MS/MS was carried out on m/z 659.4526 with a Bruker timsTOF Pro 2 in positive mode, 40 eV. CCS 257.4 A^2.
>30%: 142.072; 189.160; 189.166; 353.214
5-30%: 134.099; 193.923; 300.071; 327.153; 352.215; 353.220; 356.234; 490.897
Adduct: [2M+H]+
Formula: C18H27N5O
Fragments: 142.072 C4H8N5O+
Groups: urea, benzene ring
Smiles: CC(C)Cc1ccc(C(NC(=O)Nc2ncn(C)n2)C(C)C)cc1
